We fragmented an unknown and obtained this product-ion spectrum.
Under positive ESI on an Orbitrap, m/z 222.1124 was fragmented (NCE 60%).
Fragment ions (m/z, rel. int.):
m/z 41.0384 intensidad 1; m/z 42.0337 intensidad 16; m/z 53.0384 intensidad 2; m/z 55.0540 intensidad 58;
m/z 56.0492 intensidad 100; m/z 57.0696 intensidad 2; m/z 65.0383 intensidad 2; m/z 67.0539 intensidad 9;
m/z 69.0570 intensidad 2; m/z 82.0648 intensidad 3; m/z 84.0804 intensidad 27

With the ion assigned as [M+H]+, the free molecule has mass 222.1124 - 1.0073 = 221.1051.
There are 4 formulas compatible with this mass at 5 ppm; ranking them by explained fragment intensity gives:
C12H15NO3 -0.3 ppm, 100%
C10H17F2NS +0.7 ppm, 100%
C6H16N5O2P +4.4 ppm, 100%
C7H16ClN5O +3.6 ppm, 99%
Equal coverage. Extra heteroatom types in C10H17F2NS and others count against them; C12H15NO3 stands (-0.3 ppm, RDBE 6).
Working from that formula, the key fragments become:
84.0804 C5H10N+, loss of C7H6O3; tetrahydropyridinium (piperidine type)
67.0539 C5H7+, loss of C7H9NO3
56.0492 C3H6N+, loss of C9H10O3
55.0540 C4H7+, loss of C8H9NO3
42.0337 C2H4N+, loss of C10H12O3
Suggested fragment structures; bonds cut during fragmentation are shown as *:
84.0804 *C1CCNCC1
Pretty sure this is 4-(4-piperidinyloxy)benzoic acid, C12H15NO3, SMILES C1CNCCC1Oc1ccc(C(=O)O)cc1.
